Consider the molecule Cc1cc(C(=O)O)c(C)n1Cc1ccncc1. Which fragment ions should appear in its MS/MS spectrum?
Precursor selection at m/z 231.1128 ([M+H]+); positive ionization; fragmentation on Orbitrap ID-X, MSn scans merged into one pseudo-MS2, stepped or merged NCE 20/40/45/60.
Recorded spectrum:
65.0385  15; 66.0463  10; 67.0415  13; 80.0491  5 C5H6N+; 92.0494  21 C6H6N+; 93.0571  100 C6H7N+; 94.0649  5 C6H8N+; 187.1229  5 C12H15N2+; 197.0707  2 C12H9N2O+; 198.0786  5 C12H10N2O+; 231.1126  54 C13H15N2O2+
